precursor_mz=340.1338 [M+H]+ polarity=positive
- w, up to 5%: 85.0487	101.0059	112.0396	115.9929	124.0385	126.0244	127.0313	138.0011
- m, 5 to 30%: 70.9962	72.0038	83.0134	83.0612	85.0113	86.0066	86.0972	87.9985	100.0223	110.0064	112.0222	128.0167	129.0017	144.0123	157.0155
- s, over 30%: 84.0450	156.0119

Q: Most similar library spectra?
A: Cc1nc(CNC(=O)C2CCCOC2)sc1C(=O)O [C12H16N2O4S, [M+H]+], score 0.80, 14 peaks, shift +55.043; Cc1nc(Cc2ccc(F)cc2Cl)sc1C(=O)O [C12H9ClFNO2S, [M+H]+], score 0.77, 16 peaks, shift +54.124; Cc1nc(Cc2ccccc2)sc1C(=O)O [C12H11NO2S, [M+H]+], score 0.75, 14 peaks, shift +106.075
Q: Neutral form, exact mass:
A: 339.1253
Q: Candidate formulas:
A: C7H21Cl2F2N9 (+0.1 ppm), C15H21N3O4S (+3.7 ppm), C9H22N7O3PS (+6.7 ppm), C12H22F5NO2S (-7.7 ppm), C18H15F2N5 (-8.9 ppm); 57 CHNOPSFCl formulas within 10 ppm
Q: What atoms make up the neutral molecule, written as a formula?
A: C15H21N3O4S
Q: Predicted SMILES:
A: Cc1nc(CNC(=O)C2CC(=O)N(CC(C)C)C2)sc1C(=O)O
Q: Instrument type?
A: Bruker timsTOF Pro 2
Q: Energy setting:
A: 60 eV
Q: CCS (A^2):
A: 179.1
